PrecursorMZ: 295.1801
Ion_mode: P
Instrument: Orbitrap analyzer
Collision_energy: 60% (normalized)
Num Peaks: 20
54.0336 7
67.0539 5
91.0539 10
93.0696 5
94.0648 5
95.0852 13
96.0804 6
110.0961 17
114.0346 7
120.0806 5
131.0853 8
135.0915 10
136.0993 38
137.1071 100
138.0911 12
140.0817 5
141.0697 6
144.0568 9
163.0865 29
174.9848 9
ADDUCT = [M+H]+
FORMULA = C19H22N2O
GROUPS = amide, benzene ring, pyridine
SMILES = Cc1cc(C)c(NC(=O)C2CC2c2ccccc2C)c(C)n1
